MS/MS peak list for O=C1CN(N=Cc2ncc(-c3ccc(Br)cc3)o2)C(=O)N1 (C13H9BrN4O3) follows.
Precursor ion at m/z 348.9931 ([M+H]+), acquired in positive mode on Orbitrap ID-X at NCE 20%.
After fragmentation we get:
m/e | I(rel) [%] | label
----- | ----- | -----
348.9943 | 66 | C13H10BrN4O3+
277.9934 | 100 | C11H9BrN3O+
250.9822 | 16 | C10H8BrN2O+
248.9670 | 14 | C10H6BrN2O+
199.0744 | 13 | C11H9N3O+
